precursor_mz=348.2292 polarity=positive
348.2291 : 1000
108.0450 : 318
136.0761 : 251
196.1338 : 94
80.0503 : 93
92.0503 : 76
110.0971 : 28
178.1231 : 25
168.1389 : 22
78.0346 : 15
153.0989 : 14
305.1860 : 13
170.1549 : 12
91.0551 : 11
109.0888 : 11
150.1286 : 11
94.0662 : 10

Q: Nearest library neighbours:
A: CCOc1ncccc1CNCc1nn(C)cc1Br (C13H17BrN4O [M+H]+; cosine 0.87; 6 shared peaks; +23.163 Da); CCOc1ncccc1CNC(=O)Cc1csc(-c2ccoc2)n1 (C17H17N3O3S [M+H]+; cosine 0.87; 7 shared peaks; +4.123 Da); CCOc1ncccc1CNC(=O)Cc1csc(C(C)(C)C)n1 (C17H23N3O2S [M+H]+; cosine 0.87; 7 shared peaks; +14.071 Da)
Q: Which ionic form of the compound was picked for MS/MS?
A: [M+H]+
Q: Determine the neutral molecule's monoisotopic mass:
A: 347.2209
Q: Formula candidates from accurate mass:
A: C17H34NO4P (-1.8 ppm), C19H29N3O3 (+3.0 ppm), C19H32ClF2N (+8.0 ppm), C16H31ClFN5 (-9.4 ppm); 19 CHNOPSFCl formulas within 10 ppm
Q: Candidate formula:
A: C19H29N3O3
Q: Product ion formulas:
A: 196.1338 C11H18NO2+, 136.0761 C8H10NO+, 108.0450 C6H6NO+
Q: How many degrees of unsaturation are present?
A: 7
Q: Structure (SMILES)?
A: CCOc1ncccc1CNC(=O)C1CCOC1C1CCN(C)CC1
Q: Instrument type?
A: Bruker timsTOF Pro 2
Q: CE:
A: 20/40/60 eV combined
Q: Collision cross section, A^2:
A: 181.9
